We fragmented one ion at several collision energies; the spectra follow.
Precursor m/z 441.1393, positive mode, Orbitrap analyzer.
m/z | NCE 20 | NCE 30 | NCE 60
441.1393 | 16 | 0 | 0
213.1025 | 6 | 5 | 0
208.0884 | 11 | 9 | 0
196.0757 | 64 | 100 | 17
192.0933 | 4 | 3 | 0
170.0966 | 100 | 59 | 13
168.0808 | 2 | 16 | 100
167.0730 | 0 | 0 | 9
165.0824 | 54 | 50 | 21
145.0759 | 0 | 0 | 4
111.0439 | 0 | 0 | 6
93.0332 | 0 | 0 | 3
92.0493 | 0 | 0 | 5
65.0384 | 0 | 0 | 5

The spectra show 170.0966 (C12H12N+) as the strongest signal at low energy, with 168.0808 (C12H10N+) taking its place at high energy.
Ion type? [M+H]+. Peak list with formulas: 208.0884 C10H11FN3O+; 196.0757 C13H10NO+; 170.0966 C12H12N+; 168.0808 C12H10N+; 165.0824 C9H10FN2+. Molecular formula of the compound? C22H21FN4O3S. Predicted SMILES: CN1c2ccc(F)cc2N(CCNC(=O)N(c2ccccc2)c2ccccc2)S1(=O)=O.
